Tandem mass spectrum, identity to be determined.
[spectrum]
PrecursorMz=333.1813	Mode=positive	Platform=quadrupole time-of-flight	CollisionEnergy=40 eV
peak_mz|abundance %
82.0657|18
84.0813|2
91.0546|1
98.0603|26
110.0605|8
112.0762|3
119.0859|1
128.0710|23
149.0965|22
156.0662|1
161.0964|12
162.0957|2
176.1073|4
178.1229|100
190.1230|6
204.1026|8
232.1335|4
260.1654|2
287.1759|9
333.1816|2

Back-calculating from [M+H]+, 333.1813 - 1.0073 yields a neutral mass of 332.1740 Da.
My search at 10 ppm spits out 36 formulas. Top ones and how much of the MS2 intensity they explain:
C18H24N2O4 +1.3 ppm, 99%
C12H25N6O3P +4.4 ppm, 96%
C11H21FN8O3 +5.9 ppm, 95%
C14H20N8O2 +9.3 ppm, 94%
C13H22F2N6O2 -9.7 ppm, 95%
Scoring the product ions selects C18H24N2O4 (mass error +1.3 ppm, RDBE 8).
The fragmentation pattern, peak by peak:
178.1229 C11H16NO+, loss of C7H9NO3
149.0965 C10H13O+, loss of C8H12N2O3
128.0710 C6H10NO2+, loss of C12H15NO2
98.0603 C5H8NO+, loss of C13H17NO3
82.0657 C5H8N+, loss of C13H17NO4
Portions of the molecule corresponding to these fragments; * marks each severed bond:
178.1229 *N1CCc2cccc(OC)c2CC1
128.0710 *C1CCC(C(=O)O)NC1
82.0657 *C1CCC(*)NC1
Hit: 5-(6-methoxy-2,3,4,5-tetrahydro-1H-3-benzazepine-3-carbonyl)piperidine-2-carboxylic acid, C18H24N2O4, COc1cccc2c1CCN(C(=O)C1CCC(C(=O)O)NC1)CC2
